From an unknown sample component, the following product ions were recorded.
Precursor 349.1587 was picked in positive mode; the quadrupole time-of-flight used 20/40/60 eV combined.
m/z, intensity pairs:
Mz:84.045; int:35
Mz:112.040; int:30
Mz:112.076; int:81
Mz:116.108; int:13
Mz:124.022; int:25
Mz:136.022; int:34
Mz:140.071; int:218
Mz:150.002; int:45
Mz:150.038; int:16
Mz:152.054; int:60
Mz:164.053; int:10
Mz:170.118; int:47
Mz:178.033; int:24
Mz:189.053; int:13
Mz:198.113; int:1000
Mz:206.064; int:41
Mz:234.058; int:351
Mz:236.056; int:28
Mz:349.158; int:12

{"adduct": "[M+H]+", "fragments": "234.058 C12H12NO2S+; 198.113 C10H16NO3+; 152.054 C8H10NS+; 140.071 C7H10NO2+; 112.076 C6H10NO+", "formula": "C18H24N2O3S", "smiles": "CC1CN(C(=O)CCC(=O)N2CCSc3ccccc32)C(C)CO1"}
